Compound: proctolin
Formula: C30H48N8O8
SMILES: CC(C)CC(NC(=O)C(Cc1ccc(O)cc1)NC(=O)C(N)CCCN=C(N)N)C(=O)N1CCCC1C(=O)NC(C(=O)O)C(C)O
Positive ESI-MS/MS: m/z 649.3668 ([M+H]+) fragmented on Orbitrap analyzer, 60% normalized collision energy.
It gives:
**Tall (over 30%)** 70.065 112.087 275.150
**Medium (5 to 30%)** 86.096 136.075 140.082 233.128
**Short (up to 5%)** 60.055 98.060 157.108 188.107 217.118
